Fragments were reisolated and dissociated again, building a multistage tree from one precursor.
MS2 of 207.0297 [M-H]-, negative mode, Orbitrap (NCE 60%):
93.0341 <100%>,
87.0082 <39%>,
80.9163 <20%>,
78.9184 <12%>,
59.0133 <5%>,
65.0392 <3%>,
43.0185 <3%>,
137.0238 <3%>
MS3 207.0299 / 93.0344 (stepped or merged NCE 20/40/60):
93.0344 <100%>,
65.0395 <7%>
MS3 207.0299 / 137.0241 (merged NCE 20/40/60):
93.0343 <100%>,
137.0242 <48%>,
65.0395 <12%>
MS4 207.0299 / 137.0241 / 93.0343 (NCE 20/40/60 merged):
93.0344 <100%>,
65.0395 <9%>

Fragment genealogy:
C10H7O5-, minus C4H2O4 gives C6H5O-
C10H7O5-, minus C3H2O2 gives C7H5O3-, minus CO2 gives C6H5O-
Neutral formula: C10H8O5
What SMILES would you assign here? CC(=O)C(=O)Oc1ccccc1C(=O)O
